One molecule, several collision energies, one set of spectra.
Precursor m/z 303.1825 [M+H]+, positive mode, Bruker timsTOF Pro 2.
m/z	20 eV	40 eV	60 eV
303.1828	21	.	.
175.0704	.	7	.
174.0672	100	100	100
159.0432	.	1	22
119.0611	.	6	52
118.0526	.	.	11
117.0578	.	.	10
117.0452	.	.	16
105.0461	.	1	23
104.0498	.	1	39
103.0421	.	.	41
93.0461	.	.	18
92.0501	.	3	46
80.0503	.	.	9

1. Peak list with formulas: 174.0672 C9H8N3O+, 117.0452 C7H5N2+, 104.0498 C7H6N+, 103.0421 C7H5N+, 93.0461 C5H5N2+, 92.0501 C6H6N+
2. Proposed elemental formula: C16H22N4O2
3. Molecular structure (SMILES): COCC1CCCN(C(=O)c2cnn(C)c2-n2cccc2)C1
